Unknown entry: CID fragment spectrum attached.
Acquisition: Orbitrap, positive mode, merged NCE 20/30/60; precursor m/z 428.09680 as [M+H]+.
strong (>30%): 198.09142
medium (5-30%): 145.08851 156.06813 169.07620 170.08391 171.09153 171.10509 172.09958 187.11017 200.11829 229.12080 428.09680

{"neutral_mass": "427.0895", "precursor_ion": "C21H23BrN3O2+", "fragments": "200.11829 C12H14N3+, 187.11017 C11H13N3+, 172.09958 C11H12N2+, 171.09153 C11H11N2+, 170.08391 C11H10N2+, 169.07620 C11H9N2+, 156.06813 C10H8N2+, 145.08851 C10H11N+", "formula": "C21H22BrN3O2", "rdbe": "12", "groups": "amide; benzene ring; indole; aryl bromide", "smiles": "c1cccc2c1c(C=NNC(=O)COc1c(C)cc(Br)cc1C)c(C)n2C"}
